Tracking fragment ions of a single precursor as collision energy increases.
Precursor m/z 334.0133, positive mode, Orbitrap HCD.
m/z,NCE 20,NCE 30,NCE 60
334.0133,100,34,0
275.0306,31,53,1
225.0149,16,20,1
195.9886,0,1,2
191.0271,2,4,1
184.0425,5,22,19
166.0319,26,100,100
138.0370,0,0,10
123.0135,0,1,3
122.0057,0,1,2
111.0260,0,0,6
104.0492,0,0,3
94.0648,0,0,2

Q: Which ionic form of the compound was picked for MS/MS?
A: [M+H]+
Q: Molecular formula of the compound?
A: C14H11N3OS3
Q: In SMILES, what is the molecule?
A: Cc1sc2nc3n(c(=O)c2c1C)N=C(c1cccs1)CS3
